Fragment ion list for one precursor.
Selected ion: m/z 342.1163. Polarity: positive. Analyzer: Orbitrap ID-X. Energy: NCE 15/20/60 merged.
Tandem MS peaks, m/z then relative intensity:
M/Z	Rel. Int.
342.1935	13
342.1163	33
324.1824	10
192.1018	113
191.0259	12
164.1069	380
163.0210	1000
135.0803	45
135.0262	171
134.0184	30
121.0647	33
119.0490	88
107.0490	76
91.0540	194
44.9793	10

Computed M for [M+H]+: 342.1163 - 1.0073 = 341.1090
Elemental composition C19H19NO3S (+1.3 ppm, RDBE 11), picked from 32 formulas within 5 ppm.
MS2 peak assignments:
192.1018 C11H14NO2+, loss of C8H6OS
164.1069 C10H14NO+, loss of C9H6O2S
163.0210 C9H7OS+, loss of C10H13NO2
135.0262 C8H7S+, loss of C11H13NO3
119.0490 C8H7O+, loss of C11H13NO2S
107.0490 C7H7O+, loss of C12H13NO2S; hydroxybenzyl
91.0540 C7H7+, loss of C12H13NO3S; benzyl/tropylium
Substructure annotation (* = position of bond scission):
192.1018 *CNC(=O)Cc1ccc(OCC)cc1
163.0210 *Cc1cc(-c2ccco2)cs1
119.0490 *c1ccc(OCC)cc1
91.0540 *Cc1ccc(*)cc1
What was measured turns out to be CCOc1ccc(CC(=O)NCc2cc(-c3ccco3)cs2)cc1, i.e. C19H19NO3S.
